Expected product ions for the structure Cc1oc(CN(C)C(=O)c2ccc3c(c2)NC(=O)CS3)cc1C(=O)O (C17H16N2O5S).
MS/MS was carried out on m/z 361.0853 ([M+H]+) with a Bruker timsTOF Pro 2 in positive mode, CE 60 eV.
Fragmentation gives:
79.0190 ... 233; 93.0344 ... 138; 121.0291 ... 1000; 122.0066 ... 479; 139.0392 ... 322; 164.0172 ... 168; 192.0118 ... 199
CCS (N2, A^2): 190.5
